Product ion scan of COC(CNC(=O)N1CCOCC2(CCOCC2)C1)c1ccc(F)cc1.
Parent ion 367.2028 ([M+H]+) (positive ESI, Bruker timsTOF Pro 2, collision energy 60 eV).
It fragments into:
#m/e|I(rel)|Annotation
172.1340|41|C9H18NO2+
111.0811|31|C7H11O+
109.0652|25|C7H9O+
93.0707|44|
91.0547|66|C7H7+
88.0399|34|C3H6NO2+
83.0498|24|C5H7O+
81.0705|87|C6H9+
79.0550|100|
77.0395|92|
74.0607|27|C3H8NO+
70.0297|27|C3H4NO+
